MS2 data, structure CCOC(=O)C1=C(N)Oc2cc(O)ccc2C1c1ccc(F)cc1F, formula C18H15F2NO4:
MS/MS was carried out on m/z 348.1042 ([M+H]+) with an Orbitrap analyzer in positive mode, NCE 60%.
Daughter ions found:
tall, 30-100%	235.0566 [C13H9F2O2+]
medium, 5-30%	68.9970 [C3HO2+] 86.0236 [C3H4NO2+] 127.0354 [C7H5F2+] 189.0510 [C12H7F2+] 215.0505 [C13H8FO2+]
short, 0-5%	167.0305 [C9H5F2O+] 169.1084
